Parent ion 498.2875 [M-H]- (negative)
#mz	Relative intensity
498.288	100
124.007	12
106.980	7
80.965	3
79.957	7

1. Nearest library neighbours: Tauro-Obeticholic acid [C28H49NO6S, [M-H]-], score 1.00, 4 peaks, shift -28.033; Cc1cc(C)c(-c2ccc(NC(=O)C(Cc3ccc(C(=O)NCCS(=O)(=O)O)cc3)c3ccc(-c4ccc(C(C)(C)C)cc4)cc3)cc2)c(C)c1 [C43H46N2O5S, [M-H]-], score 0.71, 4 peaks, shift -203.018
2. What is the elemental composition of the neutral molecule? C26H45NO6S
3. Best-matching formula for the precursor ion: C26H44NO6S-
4. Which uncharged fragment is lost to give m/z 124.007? C24H38O3
5. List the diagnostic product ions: 124.007 = taurine, 79.957 = SO3 radical anion
6. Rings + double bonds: 5
7. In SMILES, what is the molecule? S(=O)(=O)(O)CCNC(=O)CCC(C)C1CCC2C3CCC4CC(O)CCC4(C)C3CC(O)C12C
8. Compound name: Taurodeoxycholic acid
9. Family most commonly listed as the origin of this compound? Hominidae
10. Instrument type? Orbitrap ID-X
11. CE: NCE 60%
